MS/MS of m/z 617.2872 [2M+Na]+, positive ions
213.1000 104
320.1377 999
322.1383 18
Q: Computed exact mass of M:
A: 297.1477
Q: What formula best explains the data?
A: C17H19N3O2
Q: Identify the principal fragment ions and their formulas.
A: 320.1377 C17H19N3NaO2+, 213.1000 C11H14N2NaO+
Q: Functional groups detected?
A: amide; lactam; benzene ring
Q: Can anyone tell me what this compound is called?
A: 1,3-dimethyl-5-(3-methyl-1H-pyrrole-2-carbonyl)-2,3,4,5-tetrahydro-1H-1,5-benzodiazepin-2-one
Q: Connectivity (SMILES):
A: Cc1cc[nH]c1C(=O)N1CC(C)C(=O)N(C)c2ccccc21
Q: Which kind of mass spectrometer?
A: Bruker timsTOF Pro 2
Q: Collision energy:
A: 40 eV
Q: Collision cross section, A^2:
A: 239.4
